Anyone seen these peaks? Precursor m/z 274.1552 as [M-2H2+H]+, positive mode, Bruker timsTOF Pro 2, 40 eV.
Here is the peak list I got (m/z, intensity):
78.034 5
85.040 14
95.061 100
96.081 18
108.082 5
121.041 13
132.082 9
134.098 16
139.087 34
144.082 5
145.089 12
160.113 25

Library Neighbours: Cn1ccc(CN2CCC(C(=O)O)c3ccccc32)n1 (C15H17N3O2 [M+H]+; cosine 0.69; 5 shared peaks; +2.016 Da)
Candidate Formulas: C15H23N3O2 (+0.7 ppm), C12H24FN3O3 (-3.4 ppm), C10H24ClN7 (+3.8 ppm), C14H28ClNO2 (-5.9 ppm), C8H20FN9O (+6.3 ppm); 8 CHNOPSFCl formulas within 10 ppm
Formula: C15H23N3O2
Groups: alcohol, urea, pyridine
Smiles: CC(CO)(NC(=O)Nc1ccncc1)C1CCCCC1
